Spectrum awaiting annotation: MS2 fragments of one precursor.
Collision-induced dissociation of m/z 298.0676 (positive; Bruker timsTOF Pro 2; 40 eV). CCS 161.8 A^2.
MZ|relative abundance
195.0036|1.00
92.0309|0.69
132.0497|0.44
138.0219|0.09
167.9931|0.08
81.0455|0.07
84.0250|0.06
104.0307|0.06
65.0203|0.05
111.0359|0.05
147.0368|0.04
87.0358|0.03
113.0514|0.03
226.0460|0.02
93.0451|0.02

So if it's [M+H]+, the molecule itself is 298.0676 - 1.0073 = 297.0603 Da.
Taking C9H13F2N3O4S from the 56 candidates at 10 ppm (+2.8 ppm error, RDBE 4).
Given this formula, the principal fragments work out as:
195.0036 C5H5F2N2O2S+, loss of C4H9NO2
138.0219 C3H8NO3S+, loss of C6H6F2N2O
113.0514 C5H6FN2+, loss of C4H8FNO4S
65.0203 C2H3F2+, loss of C7H11N3O4S
Fragment-to-structure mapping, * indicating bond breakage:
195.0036 *S(=O)(=O)c1cnn(CC(F)F)c1
65.0203 *CC(F)F
Result: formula C9H13F2N3O4S, SMILES CC(C(=O)O)N(C)S(=O)(=O)c1cnn(CC(F)F)c1
